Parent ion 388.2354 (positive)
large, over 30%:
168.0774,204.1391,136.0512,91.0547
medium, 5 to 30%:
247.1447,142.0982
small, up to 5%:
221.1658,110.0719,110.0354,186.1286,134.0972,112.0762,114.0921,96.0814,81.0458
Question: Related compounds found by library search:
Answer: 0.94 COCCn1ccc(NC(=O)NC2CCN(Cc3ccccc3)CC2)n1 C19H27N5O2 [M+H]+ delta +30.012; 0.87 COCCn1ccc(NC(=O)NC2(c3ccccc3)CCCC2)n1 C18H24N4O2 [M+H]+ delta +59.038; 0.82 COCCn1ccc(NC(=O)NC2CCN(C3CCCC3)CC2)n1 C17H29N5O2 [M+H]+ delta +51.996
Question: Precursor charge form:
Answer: [M+H]+
Question: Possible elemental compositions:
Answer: C19H34ClN3O3 (-1.9 ppm), C20H29N5O3 (+2.8 ppm), C12H33N7O5S (+4.5 ppm), C15H29F4N5O2 (+6.2 ppm); 44 CHNOPSFCl formulas within 10 ppm
Question: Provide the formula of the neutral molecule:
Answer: C20H29N5O3
Question: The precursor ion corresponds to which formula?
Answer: C20H30N5O3+
Question: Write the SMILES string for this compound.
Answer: COCCn1ccc(NC(=O)NC2CN(Cc3ccccc3)CCC2CO)n1
Question: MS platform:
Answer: Bruker timsTOF Pro 2
Question: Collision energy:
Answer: 40 eV
Question: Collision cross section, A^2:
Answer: 198.5
